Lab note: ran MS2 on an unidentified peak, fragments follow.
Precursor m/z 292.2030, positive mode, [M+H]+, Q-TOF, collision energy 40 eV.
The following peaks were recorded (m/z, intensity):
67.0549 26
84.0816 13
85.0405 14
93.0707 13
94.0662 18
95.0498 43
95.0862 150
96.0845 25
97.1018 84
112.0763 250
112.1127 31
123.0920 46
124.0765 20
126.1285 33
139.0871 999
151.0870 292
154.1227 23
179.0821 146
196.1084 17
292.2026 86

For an [M+H]+ ion, the uncharged species has mass 292.2030 - 1.0073 = 291.1957 Da.
9 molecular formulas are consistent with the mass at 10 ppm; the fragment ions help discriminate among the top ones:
C9H25N9S +1.2 ppm, 71%
C16H25N3O2 +3.6 ppm, 99%
C9H22FN9O +8.9 ppm, 86%
Result: C16H25N3O2 explains the most MS/MS signal at +3.6 ppm, RDBE 6.
Fragment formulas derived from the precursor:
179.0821 C9H11N2O2+, loss of C7H15N
151.0870 C8H11N2O+, loss of C8H15NO
139.0871 C7H11N2O+, loss of C9H15NO
126.1285 C8H16N+, loss of C8H10N2O2
123.0920 C7H11N2+, loss of C9H15NO2
112.0763 C6H10NO+, loss of C10H16N2O
97.1018 C7H13+, loss of C9H13N3O2
95.0862 C7H11+, loss of C9H15N3O2
95.0498 C6H7O+, loss of C10H19N3O
Assign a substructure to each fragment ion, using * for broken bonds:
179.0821 *C(=O)Cn1cnc(C(C)C)cc1=O
151.0870 *Cn1cnc(C(C)C)cc1=O
139.0871 *n1cnc(C(C)C)cc1=O
97.1018 *C1CCC(C)CC1
With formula C16H25N3O2, the structure that explains the spectrum is CC1CCC(NC(=O)Cn2cnc(C(C)C)cc2=O)CC1.
